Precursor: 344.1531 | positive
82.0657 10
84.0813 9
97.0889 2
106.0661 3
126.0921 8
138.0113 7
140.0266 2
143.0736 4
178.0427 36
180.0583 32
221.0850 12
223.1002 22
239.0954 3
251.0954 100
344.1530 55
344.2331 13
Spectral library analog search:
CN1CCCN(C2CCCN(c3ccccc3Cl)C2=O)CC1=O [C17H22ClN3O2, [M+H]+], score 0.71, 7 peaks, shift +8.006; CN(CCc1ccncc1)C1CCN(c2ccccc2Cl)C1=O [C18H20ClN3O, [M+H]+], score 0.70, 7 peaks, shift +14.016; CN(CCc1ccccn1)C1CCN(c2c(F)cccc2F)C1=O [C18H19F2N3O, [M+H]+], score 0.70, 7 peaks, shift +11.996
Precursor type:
[M+H]+
Provide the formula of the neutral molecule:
C19H22ClN3O
What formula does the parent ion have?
C19H23ClN3O+
For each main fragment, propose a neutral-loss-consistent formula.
251.0954 C13H16ClN2O+; 223.1002 C12H16ClN2+; 221.0850 C12H14ClN2+; 180.0583 C10H11ClN+; 178.0427 C10H9ClN+
Which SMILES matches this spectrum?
CN(CCc1ccccn1)C1CCCN(c2ccccc2Cl)C1=O
Instrument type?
Bruker timsTOF Pro 2
CE:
20/40/60 eV combined
Collision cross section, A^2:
177.2
